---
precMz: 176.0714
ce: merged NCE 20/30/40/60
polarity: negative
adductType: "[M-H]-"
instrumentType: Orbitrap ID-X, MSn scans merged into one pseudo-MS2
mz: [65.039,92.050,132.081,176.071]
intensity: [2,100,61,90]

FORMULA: C10H11NO2
FRAGMENTS: 132.081 C9H10N-; 92.050 C6H6N-
SMILES: O=C(O)C1(Nc2ccccc2)CC1
